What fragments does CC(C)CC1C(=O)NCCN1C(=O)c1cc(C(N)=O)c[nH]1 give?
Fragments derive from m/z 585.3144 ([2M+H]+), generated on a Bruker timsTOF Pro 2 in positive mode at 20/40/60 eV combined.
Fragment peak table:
    (86.0949 4) (C5H12N+)
    (129.1391 14) (C7H17N2+)
    (163.0509 16) (C8H7N2O2+)
    (180.0785 25) (C8H10N3O2+)
    (248.1387 34) (C13H18N3O2+)
    (265.1677 3) (C13H21N4O2+)
    (276.1339 100) (C14H18N3O3+)
    (277.1313 3) (C13H17N4O3+)
    (293.1624 57) (C14H21N4O3+)
    (585.3172 3)
